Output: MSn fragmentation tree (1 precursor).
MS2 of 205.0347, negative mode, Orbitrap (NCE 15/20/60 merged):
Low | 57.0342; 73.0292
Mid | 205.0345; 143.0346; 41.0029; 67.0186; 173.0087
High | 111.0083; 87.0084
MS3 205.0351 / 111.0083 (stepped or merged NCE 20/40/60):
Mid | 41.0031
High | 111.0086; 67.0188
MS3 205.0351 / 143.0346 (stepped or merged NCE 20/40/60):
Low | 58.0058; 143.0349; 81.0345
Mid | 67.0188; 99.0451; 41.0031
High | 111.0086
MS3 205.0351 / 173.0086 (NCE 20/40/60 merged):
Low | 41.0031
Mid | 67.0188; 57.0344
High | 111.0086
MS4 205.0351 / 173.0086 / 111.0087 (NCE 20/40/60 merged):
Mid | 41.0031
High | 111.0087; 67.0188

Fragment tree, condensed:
C7H9O7-, minus C2H6O4 gives C5H3O3-
C7H9O7-, minus CH2O3 gives C6H7O4-
C7H9O7-, minus CH4O gives C6H5O6-, minus CH2O3 gives C5H3O3-
Adduct: [M-H]-
Formula: C7H10O7
Smiles: COC(=O)CC(O)(CC(=O)O)C(=O)O
Reported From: Opuntia ficus-indica
